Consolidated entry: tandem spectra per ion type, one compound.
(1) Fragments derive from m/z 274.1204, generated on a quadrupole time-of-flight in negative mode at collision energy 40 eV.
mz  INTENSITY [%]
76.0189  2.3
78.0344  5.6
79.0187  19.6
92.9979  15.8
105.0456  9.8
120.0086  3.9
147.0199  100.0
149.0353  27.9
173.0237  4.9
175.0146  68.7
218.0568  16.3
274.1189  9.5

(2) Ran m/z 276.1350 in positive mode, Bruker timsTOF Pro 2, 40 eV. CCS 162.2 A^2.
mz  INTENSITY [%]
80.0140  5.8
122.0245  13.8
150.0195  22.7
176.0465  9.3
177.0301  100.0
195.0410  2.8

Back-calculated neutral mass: 275.1277 from 274.1204 as [M-H]-; 275.1277 from 276.1350 as [M+H]+.
FORMULA	C14H17N3O3
FRAGMENTS	from the [M-H]- precursor, 218.0568 C10H8N3O3-, 175.0146 C8H3N2O3-, 149.0353 C7H5N2O2-, 147.0199 C7H3N2O2-, 79.0187 C5H3O-
SMILES	C1CC1CC(C)NC(=O)c1c(C)oc2nc[nH]c(=O)c12
